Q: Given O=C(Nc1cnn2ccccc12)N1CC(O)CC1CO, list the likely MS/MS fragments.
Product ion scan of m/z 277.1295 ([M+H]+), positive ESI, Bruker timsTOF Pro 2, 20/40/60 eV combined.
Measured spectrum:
-----
78.0343 (9)
80.0501 (9)
82.0657 (18)
100.0762 (35)
105.0453 (23)
107.0607 (8)
118.0867 (100)
132.0558 (13)
134.0718 (22)
144.0659 (6)
160.0511 (40)
277.1300 (32)
-----
